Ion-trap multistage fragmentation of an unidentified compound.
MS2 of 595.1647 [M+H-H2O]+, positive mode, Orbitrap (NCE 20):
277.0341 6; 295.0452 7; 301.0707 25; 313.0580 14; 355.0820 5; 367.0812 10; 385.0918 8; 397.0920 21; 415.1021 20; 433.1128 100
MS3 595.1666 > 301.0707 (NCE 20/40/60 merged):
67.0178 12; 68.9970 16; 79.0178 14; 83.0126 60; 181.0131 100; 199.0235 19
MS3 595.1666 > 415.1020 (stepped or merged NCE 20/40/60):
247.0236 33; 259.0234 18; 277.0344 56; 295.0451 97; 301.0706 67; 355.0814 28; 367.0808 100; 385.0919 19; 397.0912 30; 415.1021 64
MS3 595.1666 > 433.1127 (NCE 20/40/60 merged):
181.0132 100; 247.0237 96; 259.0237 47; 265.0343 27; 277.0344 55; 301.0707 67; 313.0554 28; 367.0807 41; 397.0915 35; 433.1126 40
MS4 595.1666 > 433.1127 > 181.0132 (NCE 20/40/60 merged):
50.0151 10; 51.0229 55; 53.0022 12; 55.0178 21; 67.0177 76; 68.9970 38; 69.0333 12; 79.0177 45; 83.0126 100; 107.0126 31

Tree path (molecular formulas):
C27H31O15+ -(C11H18O9)-> C16H13O6+
C27H31O15+ -(C6H12O6)-> C21H19O9+
C27H31O15+ -(C6H10O5)-> C21H21O10+ -(C13H16O5)-> C8H5O5+
{"formula": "C27H32O16", "smiles": "O=C1C(=C(O)C=Cc2ccc(O)cc2)C(O)=C(C2OC(CO)C(O)C(O)C2O)C(=O)C1(O)C1OC(CO)C(O)C(O)C1O", "name": "Hydroxysafflor Yellow A", "main_family": "Asteraceae"}
